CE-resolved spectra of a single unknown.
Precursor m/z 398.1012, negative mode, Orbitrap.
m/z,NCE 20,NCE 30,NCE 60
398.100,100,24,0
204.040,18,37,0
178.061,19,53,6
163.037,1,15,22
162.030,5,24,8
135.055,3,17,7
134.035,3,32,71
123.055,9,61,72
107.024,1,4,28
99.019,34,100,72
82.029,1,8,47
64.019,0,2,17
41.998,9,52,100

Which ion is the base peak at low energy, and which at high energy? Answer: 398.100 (C19H17ClN5O3-) and 41.998 (CNO-), respectively.
State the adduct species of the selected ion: [M-H]-. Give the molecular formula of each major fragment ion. 204.040 C9H6N3O3-; 178.061 C8H8N3O2-; 163.037 C7H5N3O2-; 162.030 C7H4N3O2-; 134.035 C6H4N3O-; 82.029 C4H4NO-; 64.019 C4H2N-; 41.998 CNO-. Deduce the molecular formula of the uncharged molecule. C19H18ClN5O3. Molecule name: N-[2-(5-CHLORO-1H-INDOL-3-YL)ETHYL]-2-{3,4-DIMETHYL-7-OXO-6H,7H-[1,2]OXAZOLO[3,4-D]PYRIDAZIN-6-YL}ACETAMIDE. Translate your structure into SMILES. Cc1nn(CC(=O)NCCc2c[nH]c3ccc(Cl)cc23)c(=O)c2noc(C)c12.
